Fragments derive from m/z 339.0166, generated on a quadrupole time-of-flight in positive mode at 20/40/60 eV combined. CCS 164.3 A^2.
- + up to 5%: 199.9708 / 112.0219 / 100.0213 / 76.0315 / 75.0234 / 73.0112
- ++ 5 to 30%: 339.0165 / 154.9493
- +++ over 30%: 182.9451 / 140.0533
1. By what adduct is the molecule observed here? [M+H]+
2. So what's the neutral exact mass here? 338.0088
3. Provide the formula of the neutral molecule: C14H15BrN2OS
4. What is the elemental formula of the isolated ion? C14H16BrN2OS+
5. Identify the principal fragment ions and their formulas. 182.9451 C7H4BrO+; 154.9493 C6H4Br+; 140.0533 C7H10NS+
6. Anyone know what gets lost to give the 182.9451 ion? C7H12N2S
7. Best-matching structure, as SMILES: Cc1csc(C(C)CNC(=O)c2ccccc2Br)n1
